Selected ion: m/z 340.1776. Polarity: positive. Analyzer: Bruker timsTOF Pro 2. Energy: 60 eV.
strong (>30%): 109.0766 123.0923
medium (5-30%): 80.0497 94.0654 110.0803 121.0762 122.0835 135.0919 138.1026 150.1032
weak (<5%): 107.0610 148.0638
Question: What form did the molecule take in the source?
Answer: [M+H]+
Question: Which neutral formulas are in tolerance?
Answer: C18H21N5O2 (+2.4 ppm), C10H25N7O4S (+4.3 ppm), C12H26ClN5O4 (+8.8 ppm); 33 CHNOPSFCl formulas within 10 ppm
Question: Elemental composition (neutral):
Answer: C18H21N5O2
Question: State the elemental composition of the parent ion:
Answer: C18H22N5O2+
Question: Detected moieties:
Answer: methoxy; secondary amine; benzene ring; pyrrolidine; pyrazole
Question: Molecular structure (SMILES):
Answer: COc1ccccc1-c1noc(C2CNCC2c2cnn(C)c2C)n1
